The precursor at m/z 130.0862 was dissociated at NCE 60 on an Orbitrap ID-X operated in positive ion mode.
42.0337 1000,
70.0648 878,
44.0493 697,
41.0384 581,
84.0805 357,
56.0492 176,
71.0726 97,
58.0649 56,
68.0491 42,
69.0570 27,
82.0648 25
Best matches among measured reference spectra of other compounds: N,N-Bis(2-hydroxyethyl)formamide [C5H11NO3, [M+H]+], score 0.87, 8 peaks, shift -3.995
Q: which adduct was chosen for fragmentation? [M+H]+
Formula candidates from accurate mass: C6H11NO2 (-0.4 ppm)
Which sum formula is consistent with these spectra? C6H11NO2
Enter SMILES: O=C(O)CN(C)C1CC1
